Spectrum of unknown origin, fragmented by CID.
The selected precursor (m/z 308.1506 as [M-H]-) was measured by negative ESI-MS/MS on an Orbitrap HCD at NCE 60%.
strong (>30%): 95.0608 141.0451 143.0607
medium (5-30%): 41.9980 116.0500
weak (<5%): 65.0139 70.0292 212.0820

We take [M-H]-, so the intact neutral weighs 308.1506 + 1.0073 = 309.1579 Da.
Considering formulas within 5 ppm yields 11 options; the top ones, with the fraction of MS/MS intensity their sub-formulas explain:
C9H23N7O3S -1.4 ppm, 28%
C17H19N5O -3.5 ppm, 100%
C11H24ClN5O3 +3.6 ppm, 26%
C10H24N5O4P +4.2 ppm, 29%
The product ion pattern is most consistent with C17H19N5O (mass error -3.5 ppm, RDBE 11).
Fragment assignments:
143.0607 C9H7N2-, loss of C8H11N3O
141.0451 C9H5N2-, loss of C8H13N3O
116.0500 C8H6N-, loss of C9H12N4O
95.0608 C5H7N2-, loss of C12H11N3O
41.9980 CNO-, loss of C16H18N4; cyanate
Fragments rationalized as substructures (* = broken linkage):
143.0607 *N=Cc1c[nH]c2ccccc12
141.0451 *N=Cc1c[nH]c2ccccc12
116.0500 *c1c[nH]c2ccccc12
95.0608 *n1nc(C)cc1C
The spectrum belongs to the C17H19N5O compound Cc1cc(C)n(CCC(=O)NN=Cc2c[nH]c3ccccc23)n1.
